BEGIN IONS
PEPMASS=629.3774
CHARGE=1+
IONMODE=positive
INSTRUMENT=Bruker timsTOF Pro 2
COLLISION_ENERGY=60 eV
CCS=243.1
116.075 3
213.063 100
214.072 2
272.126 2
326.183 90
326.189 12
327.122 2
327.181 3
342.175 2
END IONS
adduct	[2M+Na]+
formula	C17H25N3O2
